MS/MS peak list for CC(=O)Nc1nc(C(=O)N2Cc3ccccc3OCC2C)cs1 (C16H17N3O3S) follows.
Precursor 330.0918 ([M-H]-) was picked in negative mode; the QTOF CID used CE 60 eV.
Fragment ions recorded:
- 64.0078 3%
- 65.0140 3%
- 74.9908 4%
- 80.0503 2%
- 81.0459 14%
- 81.9758 21%
- 82.0300 9%
- 83.0250 100%
- 99.0029 10%
- 100.0013 3%
- 107.0248 37%
- 114.0034 2%
- 121.0408 7%
- 128.0184 3%
- 139.0344 7%
- 140.0174 13%
- 141.0138 16%
- 148.0496 7%
- 182.0365 5%
